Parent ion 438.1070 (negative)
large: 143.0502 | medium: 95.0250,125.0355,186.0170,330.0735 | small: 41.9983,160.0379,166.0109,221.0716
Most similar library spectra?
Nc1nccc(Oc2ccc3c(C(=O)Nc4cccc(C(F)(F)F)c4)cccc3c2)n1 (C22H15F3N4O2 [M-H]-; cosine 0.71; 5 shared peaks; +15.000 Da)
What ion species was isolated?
[M-H]-
Candidate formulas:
C23H16F3N3O3 (-0.2 ppm), C17H24ClF2N3O4S (-0.3 ppm), C14H25ClF3N3O5S (-2.9 ppm); 126 CHNOPSFCl formulas within 5 ppm
Empirical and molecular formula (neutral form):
C23H16F3N3O3
Identify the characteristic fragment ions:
41.9983 = cyanate
Degrees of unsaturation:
16
Suggested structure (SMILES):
FC(F)(F)c1cccc(NC(=O)c2cccc3cc(Oc4cc(CO)ncn4)ccc23)c1
Which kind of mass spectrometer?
Orbitrap ID-X
Collision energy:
NCE 60
